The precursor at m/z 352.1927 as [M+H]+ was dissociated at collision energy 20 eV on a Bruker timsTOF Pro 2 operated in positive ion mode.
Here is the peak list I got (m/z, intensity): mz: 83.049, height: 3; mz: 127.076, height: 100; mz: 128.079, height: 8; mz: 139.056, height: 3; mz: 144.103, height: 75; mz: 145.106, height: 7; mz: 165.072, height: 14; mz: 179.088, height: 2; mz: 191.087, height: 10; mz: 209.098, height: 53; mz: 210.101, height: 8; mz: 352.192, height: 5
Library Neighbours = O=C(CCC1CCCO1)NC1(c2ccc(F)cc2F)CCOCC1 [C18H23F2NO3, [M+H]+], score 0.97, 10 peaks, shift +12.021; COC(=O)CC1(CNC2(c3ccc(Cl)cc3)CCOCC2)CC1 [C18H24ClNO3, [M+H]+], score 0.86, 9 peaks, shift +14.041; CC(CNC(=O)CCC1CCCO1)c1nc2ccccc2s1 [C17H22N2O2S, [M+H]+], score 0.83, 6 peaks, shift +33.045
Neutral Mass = 351.1846
Candidate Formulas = C12H26FN7O2S (+0.4 ppm), C19H26FNO4 (+2.4 ppm), C22H25NO3 (+5.6 ppm); 35 CHNOPSFCl formulas within 10 ppm
Formula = C19H26FNO4
Smiles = COc1cccc(C2(NC(=O)CCC3CCCO3)CCOCC2)c1F
Name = N-[4-(2-fluoro-3-methoxyphenyl)oxan-4-yl]-3-(oxolan-2-yl)propanamide
